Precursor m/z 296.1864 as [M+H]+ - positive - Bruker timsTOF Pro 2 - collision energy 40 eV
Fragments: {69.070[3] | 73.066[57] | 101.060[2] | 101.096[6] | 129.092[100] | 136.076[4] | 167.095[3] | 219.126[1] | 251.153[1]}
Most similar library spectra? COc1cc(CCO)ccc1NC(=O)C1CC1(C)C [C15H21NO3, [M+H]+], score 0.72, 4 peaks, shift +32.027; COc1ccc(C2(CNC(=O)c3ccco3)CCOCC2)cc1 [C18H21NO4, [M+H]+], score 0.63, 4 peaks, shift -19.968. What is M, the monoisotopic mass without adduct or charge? 295.1784. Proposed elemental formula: C16H25NO4. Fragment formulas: 129.092 C7H13O2+, 101.096 C6H13O+, 73.066 C4H9O+. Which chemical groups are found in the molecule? ester; methoxy; tertiary amine; morpholine; furan. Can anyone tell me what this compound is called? methyl 2,2-dimethyl-4-[2-(5-methylfuran-2-yl)morpholin-4-yl]butanoate. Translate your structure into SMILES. COC(=O)C(C)(C)CCN1CCOC(c2ccc(C)o2)C1.
